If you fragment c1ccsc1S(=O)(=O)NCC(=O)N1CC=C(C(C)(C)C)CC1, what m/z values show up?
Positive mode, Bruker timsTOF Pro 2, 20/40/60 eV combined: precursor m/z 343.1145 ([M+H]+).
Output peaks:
79.0550 (9)
81.0706 (34)
95.0861 (8)
98.9906 (19)
123.1173 (51)
146.9574 (100)
175.9839 (50)
205.0105 (11)
221.0054 (12)
233.0054 (47)
259.1117 (52)
343.1151 (62)
Collision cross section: 184.2
